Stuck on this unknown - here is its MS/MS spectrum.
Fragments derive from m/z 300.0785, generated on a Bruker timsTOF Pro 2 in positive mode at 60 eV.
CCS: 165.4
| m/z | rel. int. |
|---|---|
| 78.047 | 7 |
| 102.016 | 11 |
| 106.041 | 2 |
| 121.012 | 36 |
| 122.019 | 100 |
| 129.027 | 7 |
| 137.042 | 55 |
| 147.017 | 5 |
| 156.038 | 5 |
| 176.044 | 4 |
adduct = [M+H]+
formula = C13H12F3N3S
smiles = c1cnc(NCc2ccc(SC)cc2)nc1C(F)(F)F
name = N-{[4-(methylsulfanyl)phenyl]methyl}-4-(trifluoromethyl)pyrimidin-2-amine
